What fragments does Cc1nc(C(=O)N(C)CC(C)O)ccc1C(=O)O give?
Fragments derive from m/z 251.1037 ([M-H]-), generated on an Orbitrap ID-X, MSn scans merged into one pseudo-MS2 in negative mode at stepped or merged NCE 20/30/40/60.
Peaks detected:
strong (>30%): 251.1030 [C12H15N2O4-] 207.1132 [C11H15N2O2-] 149.0718 [C8H9N2O-] 135.0925 [C8H11N2-] 133.0768 [C8H9N2-] 92.0504 [C6H6N-]
medium (5-30%): 164.0265 131.0614 [C8H7N2-] 106.0662 [C7H8N-] 86.0607 [C4H8NO-]
weak (<5%): 179.1184 [C10H15N2O-] 163.0872 [C9H11N2O-] 136.0401 [C7H6NO2-] 120.0452 [C7H6NO-] 114.0556 [C5H8NO2-] 43.0185 [C2H3O-]
